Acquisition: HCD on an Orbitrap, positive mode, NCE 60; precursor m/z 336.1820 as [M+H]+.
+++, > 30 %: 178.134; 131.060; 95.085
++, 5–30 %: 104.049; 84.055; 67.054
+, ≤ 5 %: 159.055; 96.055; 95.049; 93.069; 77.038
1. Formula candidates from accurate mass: C19H21N5O (+0.3 ppm), C16H30FNOS2 (-1.7 ppm), C18H25NO5 (+4.3 ppm); 14 CHNOPSFCl formulas within 5 ppm
2. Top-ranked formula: C19H21N5O
3. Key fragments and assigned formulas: 178.134 C10H16N3+; 159.055 C9H7N2O+; 131.060 C8H7N2+; 95.085 C7H11+; 84.055 C3H6N3+; 67.054 C5H7+
4. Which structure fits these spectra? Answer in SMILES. N(C(=O)Cc1[nH]nc2ccccc12)c1cc(C2CC3CCC2C3)[nH]n1
